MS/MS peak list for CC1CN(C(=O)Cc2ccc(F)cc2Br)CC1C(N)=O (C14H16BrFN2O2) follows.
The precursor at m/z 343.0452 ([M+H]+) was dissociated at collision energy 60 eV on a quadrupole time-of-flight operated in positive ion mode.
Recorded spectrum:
mz,intensity,formula
82.0656,3,C5H8N+
83.0500,11,C5H7O+
84.0815,28,C5H10N+
100.0763,3,C5H10NO+
107.0297,19,C7H4F+
108.0375,46,C7H5F+
112.0766,15,C6H10NO+
186.9554,100,C7H5BrF+
